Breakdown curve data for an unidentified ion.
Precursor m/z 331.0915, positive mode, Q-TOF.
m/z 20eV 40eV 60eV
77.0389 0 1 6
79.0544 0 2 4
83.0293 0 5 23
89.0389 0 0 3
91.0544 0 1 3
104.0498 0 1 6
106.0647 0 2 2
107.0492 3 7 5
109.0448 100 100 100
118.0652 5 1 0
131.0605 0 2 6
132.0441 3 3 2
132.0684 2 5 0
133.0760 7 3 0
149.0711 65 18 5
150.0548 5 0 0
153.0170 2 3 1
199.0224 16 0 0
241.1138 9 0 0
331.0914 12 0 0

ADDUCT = [M+H]+
FRAGMENTS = 109.0448 C7H6F+
FORMULA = C17H15FN2O2S
NAME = 5-{[(3-fluorophenyl)methanesulfinyl]methyl}-3-(2-methylphenyl)-1,2,4-oxadiazole
SMILES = c1(C)ccccc1-c1noc(CS(=O)Cc2cccc(F)c2)n1
